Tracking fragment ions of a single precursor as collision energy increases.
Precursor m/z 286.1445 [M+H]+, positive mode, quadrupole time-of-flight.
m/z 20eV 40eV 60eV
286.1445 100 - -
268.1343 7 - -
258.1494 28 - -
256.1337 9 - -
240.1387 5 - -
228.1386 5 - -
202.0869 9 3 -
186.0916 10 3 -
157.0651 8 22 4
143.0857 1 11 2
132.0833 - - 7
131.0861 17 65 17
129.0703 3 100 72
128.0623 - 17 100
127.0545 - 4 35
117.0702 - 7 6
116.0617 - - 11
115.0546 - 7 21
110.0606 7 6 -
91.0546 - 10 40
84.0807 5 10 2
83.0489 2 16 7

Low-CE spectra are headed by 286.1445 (C17H20NO3+); high-CE spectra are headed by 128.0623 (C10H8+).
Exercise: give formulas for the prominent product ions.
258.1494 C16H20NO2+, 157.0651 C11H9O+, 143.0857 C11H11+, 131.0861 C10H11+, 129.0703 C10H9+, 128.0623 C10H8+, 127.0545 C10H7+, 116.0617 C9H8+
Formula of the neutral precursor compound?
C17H19NO3
Which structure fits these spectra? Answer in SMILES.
O=C1CC2(CCc3ccccc32)C(=O)N1CC1CCOC1
